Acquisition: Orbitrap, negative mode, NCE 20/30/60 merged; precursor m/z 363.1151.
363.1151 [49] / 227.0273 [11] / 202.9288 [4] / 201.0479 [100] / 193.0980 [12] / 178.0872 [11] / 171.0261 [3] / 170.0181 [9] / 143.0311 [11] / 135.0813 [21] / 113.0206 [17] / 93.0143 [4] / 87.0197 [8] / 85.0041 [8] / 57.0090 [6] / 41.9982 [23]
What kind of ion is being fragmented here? [M-H]-. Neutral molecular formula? C18H18F2N2O4. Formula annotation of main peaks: 201.0479 C8H7F2N2O2-; 135.0813 C9H11O-; 41.9982 CNO-. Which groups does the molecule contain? amide; phenol; alcohol; benzene ring; aryl fluoride. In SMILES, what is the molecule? CCc1c(C(=O)NNC(=O)C(O)c2cc(F)cc(F)c2)ccc(O)c1C.
